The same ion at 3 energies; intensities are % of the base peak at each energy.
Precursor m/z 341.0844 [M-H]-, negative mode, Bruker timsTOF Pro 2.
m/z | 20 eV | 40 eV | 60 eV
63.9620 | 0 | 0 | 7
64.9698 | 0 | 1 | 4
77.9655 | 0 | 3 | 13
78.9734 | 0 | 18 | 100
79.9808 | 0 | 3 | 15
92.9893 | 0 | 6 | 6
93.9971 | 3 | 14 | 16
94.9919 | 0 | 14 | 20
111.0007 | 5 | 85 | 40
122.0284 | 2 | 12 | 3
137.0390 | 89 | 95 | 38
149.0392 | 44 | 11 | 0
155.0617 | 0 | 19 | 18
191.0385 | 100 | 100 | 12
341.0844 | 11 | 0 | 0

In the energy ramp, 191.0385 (C10H8ClN2-) starts as the base peak and 78.9734 (HNO2S-) ends as it.
{"formula": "C14H19ClN4O2S", "smiles": "CCCNS(=O)(=O)NCC(c1ccc(Cl)cc1)n1ccnc1"}
